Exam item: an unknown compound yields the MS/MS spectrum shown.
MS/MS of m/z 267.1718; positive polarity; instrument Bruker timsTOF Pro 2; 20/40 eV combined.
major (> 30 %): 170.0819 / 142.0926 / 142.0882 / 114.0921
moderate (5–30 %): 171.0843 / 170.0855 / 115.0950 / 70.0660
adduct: [M+H]+
precursor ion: C14H23N2O3+
fragments: 170.0819 C8H12NO3+, 142.0882 C7H12NO2+, 114.0921 C6H12NO+
formula: C14H22N2O3
groups: amide, lactam, alcohol
smiles: CC1=CCCN(C(=O)CN2CCCCC(O)C2=O)C1
